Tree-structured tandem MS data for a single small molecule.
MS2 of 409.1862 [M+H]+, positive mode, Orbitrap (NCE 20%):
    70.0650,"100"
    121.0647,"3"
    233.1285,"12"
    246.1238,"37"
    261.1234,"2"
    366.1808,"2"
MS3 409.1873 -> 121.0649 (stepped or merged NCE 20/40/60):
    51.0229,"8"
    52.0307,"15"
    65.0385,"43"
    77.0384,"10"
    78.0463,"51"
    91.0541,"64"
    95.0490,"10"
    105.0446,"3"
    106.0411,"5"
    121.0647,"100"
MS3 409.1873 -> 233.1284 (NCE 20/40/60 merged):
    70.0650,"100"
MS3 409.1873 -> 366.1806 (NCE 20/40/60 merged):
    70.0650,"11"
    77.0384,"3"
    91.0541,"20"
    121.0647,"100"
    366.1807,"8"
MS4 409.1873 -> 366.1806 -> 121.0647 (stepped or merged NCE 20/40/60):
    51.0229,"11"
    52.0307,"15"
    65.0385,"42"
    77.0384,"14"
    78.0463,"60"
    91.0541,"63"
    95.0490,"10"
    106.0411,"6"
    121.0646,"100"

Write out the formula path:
C22H25N4O4+ -(C14H16N4O3)-> C8H9O+
C22H25N4O4+ -(C9H8N2O2)-> C13H17N2O2+
C22H25N4O4+ -(CHNO)-> C21H24N3O3+ -(C13H15N3O2)-> C8H9O+
- Suggest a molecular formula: C22H24N4O4
- Give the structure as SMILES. COc1ccc(-c2noc(C3CCCN3C(=O)NCc3cccc(OC)c3)n2)cc1
- What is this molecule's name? 2-[3-(4-METHOXYPHENYL)-1,2,4-OXADIAZOL-5-YL]-N-[(3-METHOXYPHENYL)METHYL]PYRROLIDINE-1-CARBOXAMIDE
